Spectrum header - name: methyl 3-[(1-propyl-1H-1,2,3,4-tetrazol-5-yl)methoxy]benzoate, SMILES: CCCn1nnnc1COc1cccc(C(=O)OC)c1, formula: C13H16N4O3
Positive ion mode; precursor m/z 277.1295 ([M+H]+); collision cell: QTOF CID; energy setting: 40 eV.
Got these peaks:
data = [(77.0392,365),(85.0513,228),(91.0550,285),(93.0339,250),(104.0499,184),(105.0340,343),(121.0286,288),(132.0450,314),(133.0288,205),(135.0441,264),(137.0607,240),(160.0402,999)]
